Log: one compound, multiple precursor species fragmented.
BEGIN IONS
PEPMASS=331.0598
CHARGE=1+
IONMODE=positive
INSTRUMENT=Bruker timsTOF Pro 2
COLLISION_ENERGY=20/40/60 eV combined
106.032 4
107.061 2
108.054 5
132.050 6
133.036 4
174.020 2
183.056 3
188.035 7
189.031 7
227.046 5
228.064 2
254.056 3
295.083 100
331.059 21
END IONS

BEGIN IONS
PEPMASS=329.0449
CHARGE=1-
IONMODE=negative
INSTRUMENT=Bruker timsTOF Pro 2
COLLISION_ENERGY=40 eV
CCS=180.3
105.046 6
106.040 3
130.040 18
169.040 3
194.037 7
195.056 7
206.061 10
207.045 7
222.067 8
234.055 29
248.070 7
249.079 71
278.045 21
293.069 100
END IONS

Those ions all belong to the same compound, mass 330.0525 from 331.0598 as [M+H]+; 330.0522 from 329.0449 as [M-H]-.
{"formula": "C15H11ClN4O3", "fragments": "from the [M+H]+ precursor, 295.083 C15H11N4O3+", "smiles": "Cn1cnc(C=C(Cl)c2nc3cc(C(=O)O)ccc3c(=O)[nH]2)c1"}
